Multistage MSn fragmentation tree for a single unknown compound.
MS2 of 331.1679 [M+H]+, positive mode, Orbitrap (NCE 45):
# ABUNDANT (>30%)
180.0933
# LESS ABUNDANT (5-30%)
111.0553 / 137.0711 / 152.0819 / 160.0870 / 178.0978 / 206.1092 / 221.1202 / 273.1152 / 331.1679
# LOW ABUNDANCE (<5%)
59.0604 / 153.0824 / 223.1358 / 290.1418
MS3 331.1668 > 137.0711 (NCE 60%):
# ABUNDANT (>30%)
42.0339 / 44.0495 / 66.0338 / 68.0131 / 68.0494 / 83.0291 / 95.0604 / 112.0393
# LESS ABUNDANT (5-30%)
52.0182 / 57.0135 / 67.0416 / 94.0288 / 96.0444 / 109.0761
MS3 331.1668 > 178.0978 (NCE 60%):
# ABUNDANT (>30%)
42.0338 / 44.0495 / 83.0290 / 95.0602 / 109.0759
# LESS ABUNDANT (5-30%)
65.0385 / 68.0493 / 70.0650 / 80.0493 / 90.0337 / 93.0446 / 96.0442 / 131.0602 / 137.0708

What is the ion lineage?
C16H20FN6O+ -(C9H11FN4)-> C7H9N2O+
C16H20FN6O+ -(C7H8FN3)-> C9H12N3O+
1. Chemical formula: C16H19FN6O
2. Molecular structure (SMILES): Cn1cnc(N2CCN(c3ncnc(C4CC4)c3F)CC2)cc1=O
